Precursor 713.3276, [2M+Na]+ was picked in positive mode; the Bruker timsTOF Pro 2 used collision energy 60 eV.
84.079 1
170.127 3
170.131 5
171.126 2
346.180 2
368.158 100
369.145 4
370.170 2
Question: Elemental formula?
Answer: C18H23N3O4
Question: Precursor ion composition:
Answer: C36H46N6NaO8+
Question: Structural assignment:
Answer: C1(=O)NCCN1C1CCCN(C(=O)Cc2ccc3c(c2)OCCO3)C1
Question: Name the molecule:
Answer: 1-{1-[2-(2,3-dihydro-1,4-benzodioxin-6-yl)acetyl]piperidin-3-yl}imidazolidin-2-one
